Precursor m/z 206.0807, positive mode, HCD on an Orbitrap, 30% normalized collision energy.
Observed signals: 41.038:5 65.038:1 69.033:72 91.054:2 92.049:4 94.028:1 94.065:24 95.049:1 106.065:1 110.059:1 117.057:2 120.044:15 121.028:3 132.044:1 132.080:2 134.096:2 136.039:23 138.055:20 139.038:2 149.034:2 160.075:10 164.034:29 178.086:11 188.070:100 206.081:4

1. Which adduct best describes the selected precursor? [M+H]+
2. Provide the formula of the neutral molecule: C11H11NO3
3. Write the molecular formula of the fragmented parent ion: C11H12NO3+
4. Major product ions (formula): 188.070 C11H10NO2+; 164.034 C8H6NO3+; 69.033 C4H5O+
5. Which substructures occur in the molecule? carboxylic acid; amide; benzene ring
6. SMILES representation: O=C(O)c1cccc(NC(=O)C2CC2)c1
